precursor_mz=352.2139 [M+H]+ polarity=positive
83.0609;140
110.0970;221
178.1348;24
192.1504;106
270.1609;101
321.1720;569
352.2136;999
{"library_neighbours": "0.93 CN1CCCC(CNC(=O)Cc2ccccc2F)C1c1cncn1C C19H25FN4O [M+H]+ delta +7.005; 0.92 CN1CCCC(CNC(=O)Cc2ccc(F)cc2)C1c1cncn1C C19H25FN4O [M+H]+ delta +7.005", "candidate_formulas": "C20H25N5O (+2.0 ppm), C18H30N3O2P (-2.7 ppm), C20H33NS2 (+3.4 ppm); 23 CHNOPSFCl formulas within 10 ppm", "formula": "C20H25N5O", "precursor_ion": "C20H26N5O+", "fragments": "321.1720 C19H21N4O+, 270.1609 C16H20N3O+, 192.1504 C11H18N3+, 110.0970 C7H12N+, 83.0609 C4H7N2+", "neutral_losses": "CH5N (methylamine) to 321.1720", "rdbe": "11", "smiles": "CN1CCCC(CNC(=O)Cc2ccc(C#N)cc2)C1c1cncn1C", "name": "2-(4-cyanophenyl)-N-{[(2R,3S)-1-methyl-2-(1-methyl-1H-imidazol-5-yl)piperidin-3-yl]methyl}acetamide", "instrument": "Bruker timsTOF Pro 2", "collision_energy": "20 eV", "ccs": "190.2"}
